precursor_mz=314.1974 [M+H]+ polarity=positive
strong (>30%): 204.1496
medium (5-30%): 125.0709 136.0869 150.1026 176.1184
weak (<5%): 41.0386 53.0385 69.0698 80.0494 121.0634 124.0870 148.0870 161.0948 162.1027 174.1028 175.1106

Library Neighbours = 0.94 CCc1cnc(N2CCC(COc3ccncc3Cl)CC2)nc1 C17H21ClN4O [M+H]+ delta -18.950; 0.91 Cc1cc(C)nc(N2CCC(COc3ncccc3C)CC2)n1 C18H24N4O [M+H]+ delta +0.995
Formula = C17H23N5O
Smiles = c1nc(N2CCC(COc3ccc(C)nn3)CC2)ncc1CC
Instrument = Orbitrap ID-X, MSn scans merged into one pseudo-MS2
Collision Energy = NCE 15/20/40/60 merged
